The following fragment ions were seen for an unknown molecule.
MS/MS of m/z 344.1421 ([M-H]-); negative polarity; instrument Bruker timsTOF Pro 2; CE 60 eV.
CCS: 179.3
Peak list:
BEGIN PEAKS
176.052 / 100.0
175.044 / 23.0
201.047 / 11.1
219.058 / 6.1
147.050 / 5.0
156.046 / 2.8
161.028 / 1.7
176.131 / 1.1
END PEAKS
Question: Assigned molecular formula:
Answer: C18H20FN3O3
Question: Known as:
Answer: 6-fluoro-8-methyl-4-oxo-N-[3-oxo-3-(pyrrolidin-1-yl)propyl]-1,4-dihydroquinoline-3-carboxamide
Question: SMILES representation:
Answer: C(CNC(=O)c1c[nH]c2c(C)cc(F)cc2c1=O)C(=O)N1CCCC1
